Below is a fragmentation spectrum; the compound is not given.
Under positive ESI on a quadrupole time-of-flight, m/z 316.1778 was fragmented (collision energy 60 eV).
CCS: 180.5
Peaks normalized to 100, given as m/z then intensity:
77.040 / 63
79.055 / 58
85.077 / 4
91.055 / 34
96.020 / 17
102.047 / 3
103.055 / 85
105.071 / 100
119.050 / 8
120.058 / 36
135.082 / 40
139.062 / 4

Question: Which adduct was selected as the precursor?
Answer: [M+H]+
Question: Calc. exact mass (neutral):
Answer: 315.1695
Question: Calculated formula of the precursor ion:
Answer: C16H22N5O2+
Question: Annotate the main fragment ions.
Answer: 135.082 C9H11O+; 105.071 C8H9+; 103.055 C8H7+; 79.055 C6H7+; 77.040 C6H5+
Question: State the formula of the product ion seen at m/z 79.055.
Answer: C6H7+
Question: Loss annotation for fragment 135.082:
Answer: C7H11N5O
Question: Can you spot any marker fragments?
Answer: 91.055 = benzyl/tropylium, 77.040 = phenyl
Question: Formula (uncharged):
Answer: C16H21N5O2
Question: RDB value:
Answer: 9
Question: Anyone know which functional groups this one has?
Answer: amide, methoxy, tertiary amine, benzene ring, piperazine
Question: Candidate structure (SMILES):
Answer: COc1cccc(C(C)N2CCN(C(=O)c3c[nH]nn3)CC2)c1
Question: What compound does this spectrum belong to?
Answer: 1-[1-(3-methoxyphenyl)ethyl]-4-(1H-1,2,3-triazole-4-carbonyl)piperazine
